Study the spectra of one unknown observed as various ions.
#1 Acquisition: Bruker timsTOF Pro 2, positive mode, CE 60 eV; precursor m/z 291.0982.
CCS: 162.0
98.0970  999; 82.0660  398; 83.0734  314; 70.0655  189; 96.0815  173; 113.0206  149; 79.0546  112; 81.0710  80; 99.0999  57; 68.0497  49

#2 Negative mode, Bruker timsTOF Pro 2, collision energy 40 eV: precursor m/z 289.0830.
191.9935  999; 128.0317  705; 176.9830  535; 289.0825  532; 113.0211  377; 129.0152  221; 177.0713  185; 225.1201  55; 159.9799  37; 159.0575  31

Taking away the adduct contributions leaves 290.0909 from 291.0982 as [M+H]+, 290.0903 from 289.0830 as [M-H]-.
{"formula": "C12H16F2N2O2S", "fragments": "from the [M+H]+ precursor, 98.0970 C6H12N+; 96.0815 C6H10N+; 83.0734 C5H9N+; 82.0660 C5H8N+; 70.0655 C4H8N+", "smiles": "CC1NCCCC1NS(=O)(=O)c1ccc(F)c(F)c1"}
